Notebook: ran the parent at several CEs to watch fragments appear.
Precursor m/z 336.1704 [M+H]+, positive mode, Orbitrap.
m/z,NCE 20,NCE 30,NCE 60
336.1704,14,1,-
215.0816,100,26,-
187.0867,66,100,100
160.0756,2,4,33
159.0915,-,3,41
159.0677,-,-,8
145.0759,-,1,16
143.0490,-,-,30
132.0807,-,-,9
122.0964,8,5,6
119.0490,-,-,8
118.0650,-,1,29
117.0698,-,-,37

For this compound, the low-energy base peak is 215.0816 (C12H11N2O2+) and the high-energy base peak is 187.0867 (C11H11N2O+).
Suggest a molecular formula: C20H21N3O2
Proper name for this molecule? N-(3,4-DIMETHYLPHENYL)-2-[3-(4-METHYLPHENYL)-5-OXO-2,5-DIHYDRO-1H-PYRAZOL-1-YL]ACETAMIDE
Give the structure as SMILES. Cc1ccc(-c2cc(=O)n(CC(=O)Nc3ccc(C)c(C)c3)[nH]2)cc1
